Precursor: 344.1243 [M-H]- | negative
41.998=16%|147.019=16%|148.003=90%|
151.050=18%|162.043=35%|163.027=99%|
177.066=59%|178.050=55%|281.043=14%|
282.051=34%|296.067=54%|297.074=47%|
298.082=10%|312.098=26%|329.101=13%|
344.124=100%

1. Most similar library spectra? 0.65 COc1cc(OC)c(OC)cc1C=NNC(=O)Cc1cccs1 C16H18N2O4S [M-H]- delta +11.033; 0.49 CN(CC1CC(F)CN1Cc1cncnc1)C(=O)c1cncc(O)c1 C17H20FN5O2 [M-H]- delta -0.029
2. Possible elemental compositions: C8H18F3N9OS (+2.5 ppm), C17H19N3O5 (-2.6 ppm), C9H21ClFN7O4 (-3.4 ppm), C10H24N3O8P (+4.3 ppm), C12H23Cl2F2N5 (+5.0 ppm); 30 CHNOPSFCl formulas within 5 ppm
3. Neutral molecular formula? C17H19N3O5
4. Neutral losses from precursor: CH4O (methanol) to 312.098
5. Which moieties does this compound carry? amide; methoxy; benzene ring; pyridine
6. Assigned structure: COc1cc(OC)c(OC)cc1C=NNC(=O)c1ccc(=O)n(C)c1
7. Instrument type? Orbitrap ID-X
8. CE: merged NCE 20/30/60
